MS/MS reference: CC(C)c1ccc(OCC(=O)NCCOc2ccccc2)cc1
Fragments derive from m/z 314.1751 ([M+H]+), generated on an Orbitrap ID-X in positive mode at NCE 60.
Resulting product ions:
ms2 = {44.0493: 15, 56.0492: 8, 57.0570: 5, 79.0538: 4, 85.0518: 100, 91.0538: 15, 93.0694: 5, 105.0694: 6, 107.0487: 26, 121.0644: 4, 121.1008: 6, 132.0804: 4, 149.0956: 18, 160.0752: 2, 178.0860: 8}
